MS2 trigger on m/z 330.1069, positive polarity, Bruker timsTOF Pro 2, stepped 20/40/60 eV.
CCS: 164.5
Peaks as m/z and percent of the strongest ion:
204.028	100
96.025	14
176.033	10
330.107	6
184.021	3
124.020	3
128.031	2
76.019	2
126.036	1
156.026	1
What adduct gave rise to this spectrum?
[M+H]+
Formula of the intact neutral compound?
C14H14F3N3O3
Inferred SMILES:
Cc1cc(CN(C)C(=O)c2cccnc2OCC(F)(F)F)no1
